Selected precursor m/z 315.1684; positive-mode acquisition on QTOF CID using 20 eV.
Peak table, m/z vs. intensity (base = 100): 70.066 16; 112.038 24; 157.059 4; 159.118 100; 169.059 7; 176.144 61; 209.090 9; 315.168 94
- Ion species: [M+H]+
- Exact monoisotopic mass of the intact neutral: 314.1606
- Product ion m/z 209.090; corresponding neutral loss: C8H10
- Diagnostic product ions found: 70.066 = pyrrolinium (proline/pyrrolidine immonium)
- Best-fit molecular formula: C16H21F3N2O
- Equivalents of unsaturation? 6
- 2D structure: Cc1ccc(C)c(C2CCCN2C(=O)CNCC(F)(F)F)c1
